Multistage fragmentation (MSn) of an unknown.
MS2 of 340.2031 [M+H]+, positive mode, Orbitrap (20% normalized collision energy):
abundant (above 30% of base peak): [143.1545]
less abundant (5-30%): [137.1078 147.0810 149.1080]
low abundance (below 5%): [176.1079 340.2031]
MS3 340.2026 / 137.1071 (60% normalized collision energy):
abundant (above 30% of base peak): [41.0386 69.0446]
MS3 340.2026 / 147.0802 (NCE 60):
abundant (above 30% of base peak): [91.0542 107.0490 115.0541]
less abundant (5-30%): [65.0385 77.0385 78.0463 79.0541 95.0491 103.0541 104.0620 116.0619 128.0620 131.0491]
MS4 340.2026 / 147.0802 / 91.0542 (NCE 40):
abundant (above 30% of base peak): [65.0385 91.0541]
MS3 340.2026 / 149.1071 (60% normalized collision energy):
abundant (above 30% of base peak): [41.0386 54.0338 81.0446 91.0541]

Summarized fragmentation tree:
C17H27FN3O3+, minus C9H14FNO3 gives C8H13N2+
C17H27FN3O3+, minus C8H14FNO3 gives C9H13N2+
Question: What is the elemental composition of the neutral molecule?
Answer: C17H26FN3O3
Question: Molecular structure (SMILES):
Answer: COc1cc(F)c(NC(=O)N2CCCN(C(C)C)CC2)cc1OC
